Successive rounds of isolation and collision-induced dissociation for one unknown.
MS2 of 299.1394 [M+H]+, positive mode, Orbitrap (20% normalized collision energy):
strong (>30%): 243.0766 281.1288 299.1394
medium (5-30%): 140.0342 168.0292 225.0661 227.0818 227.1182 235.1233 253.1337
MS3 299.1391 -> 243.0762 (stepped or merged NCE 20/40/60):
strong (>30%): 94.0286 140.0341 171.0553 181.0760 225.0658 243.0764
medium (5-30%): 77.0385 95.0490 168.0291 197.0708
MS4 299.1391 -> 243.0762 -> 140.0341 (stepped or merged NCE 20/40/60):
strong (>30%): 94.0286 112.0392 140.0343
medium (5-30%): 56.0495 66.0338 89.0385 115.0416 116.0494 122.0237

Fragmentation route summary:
C17H19N2O3+ -(C4H8)-> C13H11N2O3+
Formula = C17H18N2O3
Smiles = c1ccccc1N(CCCC)C(=O)c1cccc(C(=O)O)n1
Name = 6-[butyl(phenyl)carbamoyl]pyridine-2-carboxylic acid
